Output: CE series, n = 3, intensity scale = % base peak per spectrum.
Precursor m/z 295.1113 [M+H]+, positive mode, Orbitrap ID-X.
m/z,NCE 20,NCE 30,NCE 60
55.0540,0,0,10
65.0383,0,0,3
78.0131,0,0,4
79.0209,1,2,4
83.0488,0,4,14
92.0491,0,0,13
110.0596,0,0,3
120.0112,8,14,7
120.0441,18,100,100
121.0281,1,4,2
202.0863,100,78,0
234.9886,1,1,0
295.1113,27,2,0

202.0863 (C12H12NO2+) rules the low-energy spectrum, and 120.0441 (C7H6NO+) rules the high-energy one.
Q: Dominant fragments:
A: 202.0863 C12H12NO2+; 120.0441 C7H6NO+; 120.0112 C3H6NO2S+; 92.0491 C6H6N+; 83.0488 C5H7O+
Q: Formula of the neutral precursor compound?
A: C14H18N2O3S
Q: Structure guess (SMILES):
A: C(=O)(Nc1ccc(C(=O)N=S(C)(C)=O)cc1)C1CC1C
